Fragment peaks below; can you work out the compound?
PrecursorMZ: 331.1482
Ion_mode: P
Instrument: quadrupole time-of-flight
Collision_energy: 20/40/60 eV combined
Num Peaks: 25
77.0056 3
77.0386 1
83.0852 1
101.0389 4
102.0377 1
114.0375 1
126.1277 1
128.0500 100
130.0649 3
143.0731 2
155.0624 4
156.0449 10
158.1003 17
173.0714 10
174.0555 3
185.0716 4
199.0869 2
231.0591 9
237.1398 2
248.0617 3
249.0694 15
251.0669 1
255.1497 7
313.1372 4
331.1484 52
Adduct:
[M+H]+
What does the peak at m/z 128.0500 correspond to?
C9H6N+
Predicted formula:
C18H22N2O2S
Count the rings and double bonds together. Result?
9
Identify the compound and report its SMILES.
CCC1(CC)CN(C(=O)c2ccc3ccccc3n2)CCS1=O
Name:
2,2-diethyl-4-(quinoline-2-carbonyl)-1lambda4-thiomorpholin-1-one
